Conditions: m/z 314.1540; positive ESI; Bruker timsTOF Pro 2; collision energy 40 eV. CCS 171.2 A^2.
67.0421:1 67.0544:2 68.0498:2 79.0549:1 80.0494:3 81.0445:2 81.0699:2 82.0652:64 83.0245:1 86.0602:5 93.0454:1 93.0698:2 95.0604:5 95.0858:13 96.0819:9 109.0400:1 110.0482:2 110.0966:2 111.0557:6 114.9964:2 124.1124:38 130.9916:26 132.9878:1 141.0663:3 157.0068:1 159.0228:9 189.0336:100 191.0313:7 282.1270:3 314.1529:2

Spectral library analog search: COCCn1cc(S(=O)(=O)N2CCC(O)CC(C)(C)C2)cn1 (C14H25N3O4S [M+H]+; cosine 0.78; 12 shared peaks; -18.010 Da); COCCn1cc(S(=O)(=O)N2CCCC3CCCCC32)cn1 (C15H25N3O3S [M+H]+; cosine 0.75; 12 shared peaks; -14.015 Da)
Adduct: [M+H]+
Formula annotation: C14H23N3O3S
Which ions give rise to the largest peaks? 130.9916 C3H3N2O2S+; 124.1124 C8H14N+; 82.0652 C5H8N+
Total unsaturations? 5
Substructures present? methoxy, sulfonamide, piperidine, pyrazole
Putative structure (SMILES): COCCn1cc(S(=O)(=O)N2CCC3(CCC3)CC2)cn1
Identify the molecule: 7-{[1-(2-methoxyethyl)-1H-pyrazol-4-yl]sulfonyl}-7-azaspiro[3.5]nonane
